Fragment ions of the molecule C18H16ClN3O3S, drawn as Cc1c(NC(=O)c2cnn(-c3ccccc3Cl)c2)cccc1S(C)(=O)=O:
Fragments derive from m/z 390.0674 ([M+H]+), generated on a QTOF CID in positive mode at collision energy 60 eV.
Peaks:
#1 mz:205.0168 int:1.00 [C10H6ClN2O+]
#2 mz:179.0031 int:0.08
#3 mz:178.0060 int:0.20
#4 mz:177.0219 int:0.14 [C9H6ClN2+]
#5 mz:170.0475 int:0.09
#6 mz:169.0402 int:0.03 [C10H5N2O+]
#7 mz:163.0066 int:0.08
#8 mz:162.0110 int:0.06 [C9H5ClN+]
#9 mz:150.0111 int:0.42
#10 mz:149.0156 int:0.06
#11 mz:142.0529 int:0.30
#12 mz:141.0450 int:0.12 [C9H5N2+]
#13 mz:139.0090 int:0.05
#14 mz:138.0111 int:0.30
#15 mz:129.0578 int:0.03
#16 mz:123.0002 int:0.12
#17 mz:118.0291 int:0.07
#18 mz:115.0415 int:0.04 [C8H5N+]
#19 mz:114.0341 int:0.10 [C8H4N+]
#20 mz:111.0001 int:0.22 [C6H4Cl+]
